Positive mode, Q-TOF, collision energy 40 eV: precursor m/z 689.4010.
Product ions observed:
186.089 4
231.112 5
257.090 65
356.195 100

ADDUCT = [2M+Na]+
FORMULA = C18H27N3O3
FRAGMENTS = 356.195 C18H27N3NaO3+; 257.090 C12H14N2NaO3+; 231.112 C13H15N2O2+; 186.089 C10H13NNaO+
SMILES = CCOc1ccccc1NC(C)C(=O)NC(=O)NC1CCCCC1
